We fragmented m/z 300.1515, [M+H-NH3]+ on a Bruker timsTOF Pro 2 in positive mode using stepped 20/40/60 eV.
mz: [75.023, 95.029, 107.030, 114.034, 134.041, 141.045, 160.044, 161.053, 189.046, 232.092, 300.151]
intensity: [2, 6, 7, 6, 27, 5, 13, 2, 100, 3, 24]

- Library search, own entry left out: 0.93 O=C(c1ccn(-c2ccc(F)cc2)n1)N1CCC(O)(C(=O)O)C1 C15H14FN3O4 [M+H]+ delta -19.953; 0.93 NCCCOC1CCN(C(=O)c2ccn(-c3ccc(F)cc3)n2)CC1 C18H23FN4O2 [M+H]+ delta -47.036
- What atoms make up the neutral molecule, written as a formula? C17H21FN4O
- Parent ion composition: C17H19FN3O+
- Key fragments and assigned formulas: 189.046 C10H6FN2O+, 160.044 C9H5FN2+, 95.029 C6H4F+
- Functional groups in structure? amide; primary amine; benzene ring; piperidine; pyrazole; aryl fluoride
- Best-matching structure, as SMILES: CC(N)C1CCCN(C(=O)c2ccn(-c3ccccc3F)n2)C1
- What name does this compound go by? 1-{1-[1-(2-fluorophenyl)-1H-pyrazole-3-carbonyl]piperidin-3-yl}ethan-1-amine
